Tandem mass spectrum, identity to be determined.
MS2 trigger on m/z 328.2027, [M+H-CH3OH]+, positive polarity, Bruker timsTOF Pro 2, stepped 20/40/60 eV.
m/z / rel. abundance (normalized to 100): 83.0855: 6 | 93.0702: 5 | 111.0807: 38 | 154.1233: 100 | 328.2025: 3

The [M+H-CH3OH]+ assignment implies a neutral mass of 328.2027 + 31.0189 = 359.2216 Da.
Mass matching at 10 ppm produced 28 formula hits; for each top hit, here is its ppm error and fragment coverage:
C13H29N9OS +0.2 ppm, 100%
C17H30FN3O4 -1.1 ppm, 100%
C20H29N3O3 +2.1 ppm, 100%
C16H25N9O +9.6 ppm, 100%
No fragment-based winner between C20H29N3O3 and C16H25N9O; C20H29N3O3 is assigned (+2.1 ppm, RDBE 8).
With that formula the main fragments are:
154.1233 C9H16NO+, loss of C10H10N2O
111.0807 C7H11O+, loss of C12H15N3O
93.0702 C7H9+, loss of C12H17N3O2
83.0855 C6H11+, loss of C13H15N3O2
Fragmentation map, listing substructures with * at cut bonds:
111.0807 *C(=O)C1CCC(*)CC1
83.0855 *C1CCC(*)CC1
Identity: 3-(4-methoxyphenyl)-N-[4-(methylcarbamoyl)cyclohexyl]pyrrolidine-1-carboxamide, C20H29N3O3, structure CNC(=O)C1CCC(NC(=O)N2CCC(c3ccc(OC)cc3)C2)CC1.
